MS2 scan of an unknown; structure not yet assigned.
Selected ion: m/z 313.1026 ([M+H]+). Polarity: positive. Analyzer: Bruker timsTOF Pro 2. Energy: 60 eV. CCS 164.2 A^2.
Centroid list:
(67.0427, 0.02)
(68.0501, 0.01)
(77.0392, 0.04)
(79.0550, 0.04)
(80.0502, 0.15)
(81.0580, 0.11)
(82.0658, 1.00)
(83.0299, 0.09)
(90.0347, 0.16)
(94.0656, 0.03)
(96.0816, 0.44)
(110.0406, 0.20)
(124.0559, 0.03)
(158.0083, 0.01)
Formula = C14H17FN2O3S
Smiles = c1cc(F)c(NC(C)=O)cc1S(=O)(=O)N1CCCC2CC21
Name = N-(5-{2-azabicyclo[4.1.0]heptane-2-sulfonyl}-2-fluorophenyl)acetamide
